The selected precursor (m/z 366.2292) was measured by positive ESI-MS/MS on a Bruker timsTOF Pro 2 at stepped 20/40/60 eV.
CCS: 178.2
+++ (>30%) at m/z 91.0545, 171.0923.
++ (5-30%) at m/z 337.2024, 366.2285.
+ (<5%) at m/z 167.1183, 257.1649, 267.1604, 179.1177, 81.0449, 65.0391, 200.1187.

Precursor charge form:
[M+H]+
Identify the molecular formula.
C21H27N5O
Deduced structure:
CCn1nccc1C1OCCC1CNCc1cnn(Cc2ccccc2)c1
